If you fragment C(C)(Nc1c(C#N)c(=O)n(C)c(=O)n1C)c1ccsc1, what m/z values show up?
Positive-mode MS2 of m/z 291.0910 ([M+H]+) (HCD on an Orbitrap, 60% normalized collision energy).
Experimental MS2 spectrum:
44.9792 (9), 57.0445 (16), 67.0539 (24), 72.0441 (3), 77.0383 (2), 78.0461 (4), 79.0209 (6), 82.0284 (26), 95.0489 (16), 105.0444 (3), 107.0238 (4, C5H3N2O+), 111.0261 (100, C6H7S+), 124.0504 (2, C5H6N3O+), 181.0722 (14, C7H9N4O2+)
